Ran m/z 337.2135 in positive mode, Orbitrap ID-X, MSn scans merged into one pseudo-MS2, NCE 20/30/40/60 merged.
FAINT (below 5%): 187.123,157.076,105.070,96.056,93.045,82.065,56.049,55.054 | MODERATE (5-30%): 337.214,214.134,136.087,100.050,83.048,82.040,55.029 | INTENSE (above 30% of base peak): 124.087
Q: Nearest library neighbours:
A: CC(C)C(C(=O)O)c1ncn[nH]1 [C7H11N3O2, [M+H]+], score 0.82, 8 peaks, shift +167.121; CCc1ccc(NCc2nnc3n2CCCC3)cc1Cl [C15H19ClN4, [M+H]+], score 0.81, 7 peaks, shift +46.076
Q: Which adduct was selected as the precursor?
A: [M+H]+
Q: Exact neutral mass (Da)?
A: 336.2062
Q: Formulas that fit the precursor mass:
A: C19H24N6 (-0.1 ppm), C17H33ClO4 (-1.5 ppm), C16H33FN2S2 (-2.1 ppm), C16H25FN6O (-3.5 ppm); 13 CHNOPSFCl formulas within 5 ppm
Q: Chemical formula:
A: C19H24N6
Q: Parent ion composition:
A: C19H25N6+
Q: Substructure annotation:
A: benzene ring; pyrazole
Q: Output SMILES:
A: Cc1ccc(C)c(-n2ncc(NCc3nnc4n3CCCC4)c2C)c1
